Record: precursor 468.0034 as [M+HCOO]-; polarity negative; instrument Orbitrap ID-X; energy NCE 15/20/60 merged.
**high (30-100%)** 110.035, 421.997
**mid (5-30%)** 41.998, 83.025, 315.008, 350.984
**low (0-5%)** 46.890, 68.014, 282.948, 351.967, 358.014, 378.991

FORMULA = C17H12Cl3N5O2
DIAGNOSTIC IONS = 41.998 = cyanate
RDBE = 13
NAME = Carboxyamidotriazole
SMILES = NC(=O)c1nnn(Cc2cc(Cl)c(C(=O)c3ccc(Cl)cc3)c(Cl)c2)c1N
